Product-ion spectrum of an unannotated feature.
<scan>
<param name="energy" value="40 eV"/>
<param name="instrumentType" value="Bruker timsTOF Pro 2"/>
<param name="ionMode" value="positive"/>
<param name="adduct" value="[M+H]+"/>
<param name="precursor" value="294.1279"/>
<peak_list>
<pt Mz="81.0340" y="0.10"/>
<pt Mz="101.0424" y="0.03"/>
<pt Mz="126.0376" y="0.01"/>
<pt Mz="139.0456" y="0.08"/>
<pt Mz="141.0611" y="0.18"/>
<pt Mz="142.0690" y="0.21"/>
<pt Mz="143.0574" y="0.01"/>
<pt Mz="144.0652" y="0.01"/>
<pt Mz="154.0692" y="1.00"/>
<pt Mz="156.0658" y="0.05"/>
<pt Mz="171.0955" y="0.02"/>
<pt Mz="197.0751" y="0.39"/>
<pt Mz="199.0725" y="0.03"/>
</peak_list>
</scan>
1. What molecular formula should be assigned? C14H19N3O2S
2. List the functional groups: urea, furan, thiazole
3. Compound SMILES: CCc1nc(CCNC(=O)NCc2ccco2)sc1C
